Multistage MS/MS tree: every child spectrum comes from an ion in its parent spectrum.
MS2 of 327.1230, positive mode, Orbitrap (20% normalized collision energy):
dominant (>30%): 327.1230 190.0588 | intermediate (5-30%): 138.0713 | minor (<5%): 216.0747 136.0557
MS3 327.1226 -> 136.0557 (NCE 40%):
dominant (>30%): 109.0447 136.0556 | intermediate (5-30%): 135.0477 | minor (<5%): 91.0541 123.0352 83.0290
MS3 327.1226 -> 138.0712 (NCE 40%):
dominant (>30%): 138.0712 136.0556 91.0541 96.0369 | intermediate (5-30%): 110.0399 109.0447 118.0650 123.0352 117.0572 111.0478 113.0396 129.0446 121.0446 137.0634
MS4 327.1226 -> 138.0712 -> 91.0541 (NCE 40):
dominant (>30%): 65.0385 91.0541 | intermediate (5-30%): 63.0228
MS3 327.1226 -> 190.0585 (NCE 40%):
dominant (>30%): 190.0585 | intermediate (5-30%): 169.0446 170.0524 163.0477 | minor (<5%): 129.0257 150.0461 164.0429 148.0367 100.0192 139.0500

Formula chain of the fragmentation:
C15H15F4N4+ -(C7H8F3N3)-> C8H7FN+
C15H15F4N4+ -(C7H6F3N3)-> C8H9FN+ -(CH2FN)-> C7H7+
C15H15F4N4+ -(C8H8FN)-> C7H7F3N3+
So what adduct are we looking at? [M+H]+. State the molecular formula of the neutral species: C15H14F4N4. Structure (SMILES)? Fc1ccc(N2CCN(c3nccc(C(F)(F)F)n3)CC2)cc1. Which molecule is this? 2-[4-(4-fluorophenyl)piperazin-1-yl]-4-(trifluoromethyl)pyrimidine.
